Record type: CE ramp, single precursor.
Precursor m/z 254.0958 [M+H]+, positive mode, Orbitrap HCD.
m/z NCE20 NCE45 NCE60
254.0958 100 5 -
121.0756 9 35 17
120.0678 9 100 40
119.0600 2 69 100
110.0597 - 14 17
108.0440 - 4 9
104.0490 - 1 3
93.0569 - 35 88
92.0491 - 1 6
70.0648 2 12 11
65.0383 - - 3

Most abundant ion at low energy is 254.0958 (C11H16N3O2S+); at high energy it is 119.0600 (C7H7N2+).
1. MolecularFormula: C11H15N3O2S
2. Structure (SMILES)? c1cnc2c(c1)CCN2S(=O)(=O)N1CCCC1
3. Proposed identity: 1-{1H,2H,3H-pyrrolo[2,3-b]pyridine-1-sulfonyl}pyrrolidine
